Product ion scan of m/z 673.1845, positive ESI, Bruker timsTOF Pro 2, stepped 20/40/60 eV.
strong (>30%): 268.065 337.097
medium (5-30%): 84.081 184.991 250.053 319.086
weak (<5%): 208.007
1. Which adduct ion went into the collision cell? [2M+H]+
2. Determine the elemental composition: C14H16N4O4S
3. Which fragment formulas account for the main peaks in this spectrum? 337.097 C14H17N4O4S+, 84.081 C5H10N+
4. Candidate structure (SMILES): O=C(O)c1ccccc1S(=O)(=O)N1CCCC(n2ccnn2)C1
